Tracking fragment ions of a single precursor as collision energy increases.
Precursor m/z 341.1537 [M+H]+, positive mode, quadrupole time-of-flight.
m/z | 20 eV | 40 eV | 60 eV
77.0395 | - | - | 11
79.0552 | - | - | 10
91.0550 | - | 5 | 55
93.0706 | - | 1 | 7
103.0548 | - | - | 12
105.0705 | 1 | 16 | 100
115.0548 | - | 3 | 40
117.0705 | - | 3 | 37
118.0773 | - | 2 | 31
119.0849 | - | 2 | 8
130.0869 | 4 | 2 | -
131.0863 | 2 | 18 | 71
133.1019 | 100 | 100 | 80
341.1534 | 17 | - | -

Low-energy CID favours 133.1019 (C10H13+), whereas high-energy CID favours 105.0705 (C8H9+).
Fragments	133.1019 C10H13+; 131.0863 C10H11+; 118.0773 C9H10+; 117.0705 C9H9+; 115.0548 C9H7+; 105.0705 C8H9+; 103.0548 C8H7+; 91.0550 C7H7+
Formula	C16H24N2O4S
Smiles	C1CC(C(=O)O)CCN1S(=O)(=O)NCCc1c(C)cccc1C
